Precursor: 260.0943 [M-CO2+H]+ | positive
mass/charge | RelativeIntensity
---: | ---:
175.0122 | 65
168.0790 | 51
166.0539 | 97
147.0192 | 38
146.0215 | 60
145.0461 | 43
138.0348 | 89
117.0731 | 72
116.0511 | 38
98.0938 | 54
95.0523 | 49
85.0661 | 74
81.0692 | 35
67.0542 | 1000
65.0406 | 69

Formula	C12H17NO6S
Smiles	C(=O)(O)C1(C(=O)NC2CS(=O)(=O)CC2OC)CC=CC1
Instrument	Bruker timsTOF Pro 2
Collision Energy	40 eV
Ccs	155.0
